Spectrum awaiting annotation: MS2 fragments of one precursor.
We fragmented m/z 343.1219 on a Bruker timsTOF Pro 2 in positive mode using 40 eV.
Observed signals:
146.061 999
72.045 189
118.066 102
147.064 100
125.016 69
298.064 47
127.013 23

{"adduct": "[M+H]+", "neutral_mass": "342.1135", "neutral_losses": "C2H7N (dimethylamine or ethylamine) to 298.064", "diagnostic_ions": "125.016 = chlorobenzyl", "formula": "C19H19ClN2O2", "smiles": "CN(C)C(=O)c1ccc2c(c1)CCN2C(=O)Cc1ccccc1Cl"}
